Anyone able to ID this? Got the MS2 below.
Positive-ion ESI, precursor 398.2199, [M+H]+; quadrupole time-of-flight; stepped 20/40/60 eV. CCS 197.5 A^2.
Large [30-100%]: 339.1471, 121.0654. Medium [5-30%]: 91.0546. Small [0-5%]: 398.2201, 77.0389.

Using [M+H]+, the arithmetic 398.2199 - 1.0073 gives 397.2126 Da for M.
Mass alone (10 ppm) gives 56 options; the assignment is C21H27N5O3, error +3.1 ppm, RDBE 11.
Explained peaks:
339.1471 C18H19N4O3+, loss of C3H9N
121.0654 C8H9O+, loss of C13H19N5O2
91.0546 C7H7+, loss of C14H21N5O3; benzyl/tropylium
Proposed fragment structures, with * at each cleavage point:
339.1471 *CN(Cc1cccc(OC)c1)C(=O)c1cnc2c(cnn2C)c1OC
121.0654 *Cc1cccc(OC)c1
91.0546 *Cc1cccc(*)c1
This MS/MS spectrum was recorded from COc1cccc(CN(CCN(C)C)C(=O)c2cnc3c(cnn3C)c2OC)c1, which has the formula C21H27N5O3.
